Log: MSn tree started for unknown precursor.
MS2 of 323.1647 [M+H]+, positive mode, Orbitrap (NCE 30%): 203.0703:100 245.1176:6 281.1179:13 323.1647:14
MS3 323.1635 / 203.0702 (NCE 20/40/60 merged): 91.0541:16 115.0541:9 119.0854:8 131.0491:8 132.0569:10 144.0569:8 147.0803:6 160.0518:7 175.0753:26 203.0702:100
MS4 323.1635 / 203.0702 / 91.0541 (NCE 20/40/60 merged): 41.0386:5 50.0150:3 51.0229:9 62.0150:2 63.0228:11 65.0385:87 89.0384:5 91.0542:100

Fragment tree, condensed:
C21H23O3+, minus C9H12 gives C12H11O3+, minus C5H4O3 gives C7H7+
Question: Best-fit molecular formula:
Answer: C21H22O3
Question: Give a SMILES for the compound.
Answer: c1(C)c(OC(C)C)ccc2c(C)c(Cc3ccccc3)c(=O)oc12
